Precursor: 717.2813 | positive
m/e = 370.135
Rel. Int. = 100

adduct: [2M+Na]+
neutral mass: 347.1457
formula: C15H20F3N3O3
instrument: Bruker timsTOF Pro 2
collision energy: 20 eV
ccs: 258.5
